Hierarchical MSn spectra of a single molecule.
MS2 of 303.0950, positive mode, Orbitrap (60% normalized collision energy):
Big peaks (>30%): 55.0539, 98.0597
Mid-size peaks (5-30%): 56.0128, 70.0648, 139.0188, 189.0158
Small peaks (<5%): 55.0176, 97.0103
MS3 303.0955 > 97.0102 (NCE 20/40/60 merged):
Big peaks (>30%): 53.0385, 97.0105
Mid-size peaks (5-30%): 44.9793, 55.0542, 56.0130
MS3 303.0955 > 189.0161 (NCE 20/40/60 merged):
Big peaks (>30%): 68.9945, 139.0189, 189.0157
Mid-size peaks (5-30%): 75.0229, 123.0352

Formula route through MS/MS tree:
C13H14F3N2O3+ -(C5H10N2O)-> C8H4F3O2+
Q: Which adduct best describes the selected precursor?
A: [M+H]+
Q: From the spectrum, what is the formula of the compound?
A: C13H13F3N2O3
Q: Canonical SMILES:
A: O=C(NC1(C(F)(F)F)Oc2ccccc2O1)N1CCCC1
